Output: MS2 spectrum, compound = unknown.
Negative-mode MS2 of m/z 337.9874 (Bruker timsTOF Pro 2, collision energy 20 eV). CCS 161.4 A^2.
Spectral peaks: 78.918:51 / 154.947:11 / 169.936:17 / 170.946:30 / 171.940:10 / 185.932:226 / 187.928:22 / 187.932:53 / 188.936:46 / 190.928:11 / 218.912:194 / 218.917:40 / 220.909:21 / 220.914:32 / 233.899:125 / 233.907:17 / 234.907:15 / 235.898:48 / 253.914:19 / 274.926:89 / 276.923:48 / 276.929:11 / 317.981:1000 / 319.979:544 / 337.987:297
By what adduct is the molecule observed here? [M-H]-. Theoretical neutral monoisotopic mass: 338.9940. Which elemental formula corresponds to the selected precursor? C11H14BrFNO3S-. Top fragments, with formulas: 317.981 C11H13BrNO3S-, 274.926 C8H6BrNO3S-, 218.917 C6H3BrFNS-, 218.912 C6H4BrO2S-, 78.918 Br-. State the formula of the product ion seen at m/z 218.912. C6H4BrO2S-. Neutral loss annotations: FH (hydrogen fluoride) to 317.981. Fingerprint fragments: 78.918 = bromide. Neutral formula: C11H15BrFNO3S. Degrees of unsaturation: 4. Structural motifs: alcohol; sulfonamide; benzene ring; aryl fluoride; aryl bromide. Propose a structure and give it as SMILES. CC(C)C(CO)NS(=O)(=O)c1cc(Br)ccc1F.
